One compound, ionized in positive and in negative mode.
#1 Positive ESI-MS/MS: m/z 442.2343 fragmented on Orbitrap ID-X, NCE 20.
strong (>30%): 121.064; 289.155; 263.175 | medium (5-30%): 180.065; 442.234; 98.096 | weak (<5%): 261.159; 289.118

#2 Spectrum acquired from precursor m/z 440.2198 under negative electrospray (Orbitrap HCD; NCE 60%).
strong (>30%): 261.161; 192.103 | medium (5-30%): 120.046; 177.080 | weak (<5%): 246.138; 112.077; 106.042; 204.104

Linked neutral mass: 441.2270 from 442.2343 as [M+H]+; 441.2271 from 440.2198 as [M-H]-
Deduce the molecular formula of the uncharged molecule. C24H31N3O5. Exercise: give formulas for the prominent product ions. from the [M+H]+ precursor, 289.155 C16H21N2O3+, 263.175 C15H23N2O2+, 180.065 C9H10NO3+, 121.064 C8H9O+, 98.096 C6H12N+. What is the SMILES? COc1cccc(CNC(=O)C2(C)CCCN(C(=O)Nc3cc(OC)cc(OC)c3)C2)c1. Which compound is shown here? N1-(3,5-DIMETHOXYPHENYL)-N3-[(3-METHOXYPHENYL)METHYL]-3-METHYLPIPERIDINE-1,3-DICARBOXAMIDE.
